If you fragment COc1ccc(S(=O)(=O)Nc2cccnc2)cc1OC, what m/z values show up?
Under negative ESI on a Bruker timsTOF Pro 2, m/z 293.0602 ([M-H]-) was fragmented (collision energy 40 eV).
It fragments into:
93.047	7
95.014	14
121.030	4
143.061	24
145.029	3
148.041	4
171.056	37
172.039	11
185.073	3
187.063	3
199.051	100
211.051	4
213.067	19
249.034	17
263.014	15
277.029	20
CCS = 166.1
